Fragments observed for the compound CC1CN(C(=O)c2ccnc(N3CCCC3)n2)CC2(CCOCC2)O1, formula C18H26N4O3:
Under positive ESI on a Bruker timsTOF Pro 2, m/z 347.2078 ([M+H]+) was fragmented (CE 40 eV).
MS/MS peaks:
* (148.0877 1000) C8H10N3+
* (233.1405 246) C12H17N4O+
* (347.2077 174) C18H27N4O3+
* (194.0934 134) C9H12N3O2+
* (234.1608 90) C13H20N3O+
* (106.0406 80) C5H4N3+
* (329.1978 77) C18H25N4O2+
* (154.1235 77) C9H16NO+
CCS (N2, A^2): 190.0
